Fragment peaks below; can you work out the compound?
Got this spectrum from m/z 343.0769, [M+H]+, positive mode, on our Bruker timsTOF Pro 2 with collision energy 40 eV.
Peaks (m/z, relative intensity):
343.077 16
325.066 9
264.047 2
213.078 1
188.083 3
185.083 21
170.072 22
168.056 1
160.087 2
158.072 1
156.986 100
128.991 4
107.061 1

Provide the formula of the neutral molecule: C17H12ClFN4O. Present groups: amide; aniline nitrogen; benzene ring; pyrimidine; aryl fluoride; aryl chloride. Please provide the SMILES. O=C(Nc1ccc(Nc2ncccn2)cc1)c1c(F)cccc1Cl.
